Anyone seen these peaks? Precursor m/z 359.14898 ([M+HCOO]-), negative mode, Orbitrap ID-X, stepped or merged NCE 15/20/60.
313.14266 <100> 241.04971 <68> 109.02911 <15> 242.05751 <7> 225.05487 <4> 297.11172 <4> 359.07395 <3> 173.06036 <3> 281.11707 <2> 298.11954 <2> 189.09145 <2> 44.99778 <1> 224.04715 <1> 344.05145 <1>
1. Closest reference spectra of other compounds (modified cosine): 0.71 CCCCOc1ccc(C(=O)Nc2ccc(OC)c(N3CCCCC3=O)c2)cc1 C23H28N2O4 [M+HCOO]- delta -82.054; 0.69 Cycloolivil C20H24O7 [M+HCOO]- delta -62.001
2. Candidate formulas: C12H27FN2O2S2 (+3.1 ppm), C19H22O4 (-3.3 ppm), C13H27ClO6 (+3.7 ppm), C11H24ClFN4O3 (-4.2 ppm), C12H27O7P (+4.3 ppm); 17 CHNOPSFCl formulas within 5 ppm
3. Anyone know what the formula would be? C19H22O4
4. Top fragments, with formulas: 313.14266 C19H21O4-, 242.05751 C14H10O4-, 241.04971 C14H9O4-, 225.05487 C14H9O3-, 109.02911 C6H5O2-
5. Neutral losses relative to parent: CH2O2 (formic acid from the adduct) to 313.14266
6. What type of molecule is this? Lignans, neolignans and related compounds / Aryltetralin lignans
7. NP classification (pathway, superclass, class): Shikimates and Phenylpropanoids; Lignans
8. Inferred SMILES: c1(O)ccc(C2c3cc(O)c(OC)cc3CC(C)C2C)cc1O
9. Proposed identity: (+)-(7'S,8S,8'S)-3',4,4'-trihydroxy-5-methoxy-2,7'-cyclolignan
10. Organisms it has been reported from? Machilus robusta
